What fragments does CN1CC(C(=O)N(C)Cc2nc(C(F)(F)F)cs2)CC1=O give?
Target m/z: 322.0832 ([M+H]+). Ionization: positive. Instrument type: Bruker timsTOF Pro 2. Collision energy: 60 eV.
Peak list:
165.994,1.00 [C5H3F3NS+]
133.987,0.69 [C4H2F2NS+]
98.060,0.37 [C5H8NO+]
153.994,0.36 [C4H3F3NS+]
122.021,0.28
96.005,0.08
70.064,0.06 [C4H8N+]
106.976,0.04
197.030,0.03
68.049,0.02 [C4H6N+]
125.974,0.02
Ion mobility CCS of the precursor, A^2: 160.6
